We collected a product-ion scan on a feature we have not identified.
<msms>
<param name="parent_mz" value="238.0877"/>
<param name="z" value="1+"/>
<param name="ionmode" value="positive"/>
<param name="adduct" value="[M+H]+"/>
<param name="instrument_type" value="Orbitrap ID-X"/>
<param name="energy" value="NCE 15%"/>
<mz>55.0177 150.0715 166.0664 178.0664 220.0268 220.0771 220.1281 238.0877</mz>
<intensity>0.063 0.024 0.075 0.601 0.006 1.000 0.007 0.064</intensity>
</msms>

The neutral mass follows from [M+H]+ as 238.0877 - 1.0073 = 237.0804 Da.
The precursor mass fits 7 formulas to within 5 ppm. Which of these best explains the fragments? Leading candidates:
C12H12FNO3 +1.3 ppm, 99%
C9H17Cl2N3 +2.0 ppm, 0%
C8H11N7S +3.2 ppm, 0%
C9H13F2NO4 -3.5 ppm, 4%
C7H13ClFN5O +4.9 ppm, 4%
Fragment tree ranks C12H12FNO3 first (+1.3 ppm, RDBE 7).
Fragment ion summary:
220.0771 C12H11FNO2+, loss of water (H2O)
178.0664 C10H9FNO+, loss of acetic acid (C2H4O2)
166.0664 C9H9FNO+, loss of C3H4O2
55.0177 C3H3O+, loss of C9H10FNO2
Bond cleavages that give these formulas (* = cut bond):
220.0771 *C(=O)CCN1C(=O)CCc2cc(F)ccc21
178.0664 *CN1C(=O)CCc2cc(F)ccc21
166.0664 *N1C(=O)CCc2cc(F)ccc21
Identity: 3-(6-fluoro-2-oxo-1,2,3,4-tetrahydroquinolin-1-yl)propanoic acid, C12H12FNO3, structure O=C(O)CCN1C(=O)CCc2cc(F)ccc21.
